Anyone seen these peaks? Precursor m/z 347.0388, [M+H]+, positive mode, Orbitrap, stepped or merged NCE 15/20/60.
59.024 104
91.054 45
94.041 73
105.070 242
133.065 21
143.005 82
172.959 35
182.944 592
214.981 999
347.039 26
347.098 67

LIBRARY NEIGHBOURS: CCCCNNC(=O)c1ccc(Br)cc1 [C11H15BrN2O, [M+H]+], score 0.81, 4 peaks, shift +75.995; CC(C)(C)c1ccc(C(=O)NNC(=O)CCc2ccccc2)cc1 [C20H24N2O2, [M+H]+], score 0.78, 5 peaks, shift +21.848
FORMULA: C16H15BrN2O2
RDBE: 10
SMILES: c1ccc(CCC(=O)NNC(=O)c2ccccc2Br)cc1
